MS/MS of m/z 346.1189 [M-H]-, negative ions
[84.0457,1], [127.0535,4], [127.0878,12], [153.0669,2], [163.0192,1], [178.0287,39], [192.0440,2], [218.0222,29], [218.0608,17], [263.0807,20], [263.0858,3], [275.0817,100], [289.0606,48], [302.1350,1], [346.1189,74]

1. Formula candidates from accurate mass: C15H17F4N3O2 (+1.4 ppm), C13H28ClFNO2PS (+3.1 ppm), C13H22FN5OS2 (+3.4 ppm), C9H20ClF2N7O3 (-6.5 ppm); 76 CHNOPSFCl formulas within 10 ppm
2. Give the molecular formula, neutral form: C15H17F4N3O2
3. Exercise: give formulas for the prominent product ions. 289.0606 C12H9F4N2O2-, 275.0817 C12H11F4N2O-, 178.0287 C7H4F4N-
4. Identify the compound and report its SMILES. CN(CC(=O)NC1CC1)C(=O)CNc1ccc(F)c(C(F)(F)F)c1
5. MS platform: Bruker timsTOF Pro 2
6. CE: 20 eV
7. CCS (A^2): 176.2
